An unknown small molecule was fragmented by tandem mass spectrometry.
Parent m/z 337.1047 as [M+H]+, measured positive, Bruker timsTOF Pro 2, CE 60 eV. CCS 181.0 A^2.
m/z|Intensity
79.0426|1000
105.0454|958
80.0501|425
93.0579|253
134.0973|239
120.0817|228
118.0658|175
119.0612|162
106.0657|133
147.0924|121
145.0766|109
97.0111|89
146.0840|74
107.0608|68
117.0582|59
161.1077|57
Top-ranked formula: C16H20N2O2S2. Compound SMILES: Cc1cc(C)c(S(=O)(=O)N2CC(C)(C)C2c2ccncc2)s1.
